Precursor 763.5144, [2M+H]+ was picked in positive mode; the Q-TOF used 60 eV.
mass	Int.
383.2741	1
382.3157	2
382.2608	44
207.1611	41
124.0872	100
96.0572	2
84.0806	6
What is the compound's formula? C22H31N5O. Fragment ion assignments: 382.2608 C22H32N5O+; 207.1611 C11H19N4+; 124.0872 C6H10N3+; 84.0806 C5H10N+. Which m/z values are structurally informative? 84.0806 = tetrahydropyridinium (piperidine type). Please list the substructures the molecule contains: urea, benzene ring, piperidine. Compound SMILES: Cc1ccc(CCNC(=O)N2CCCCC2c2nnc3n2CCCC3)c(C)c1.
